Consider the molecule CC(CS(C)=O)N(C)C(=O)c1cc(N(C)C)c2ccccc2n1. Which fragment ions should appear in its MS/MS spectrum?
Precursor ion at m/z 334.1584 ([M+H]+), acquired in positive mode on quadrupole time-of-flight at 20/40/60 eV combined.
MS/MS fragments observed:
- +++ [above 30% of base peak]: 171.0926 [C11H11N2+],186.1160 [C12H14N2+],228.1460,270.1610 [C16H20N3O+],334.1590 [C17H24N3O2S+]
- ++ [5-30%]: 129.0585 [C9H7N+],130.0657 [C9H8N+],144.0817,155.0624,156.0696 [C10H8N2+],169.0778,173.1078 [C11H13N2+],185.1083 [C12H13N2+],199.1242 [C13H15N2+],200.1230,213.1393,214.1462,229.1539,242.1663 [C15H20N3+],316.1494 [C17H22N3OS+]
CCS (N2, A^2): 178.1
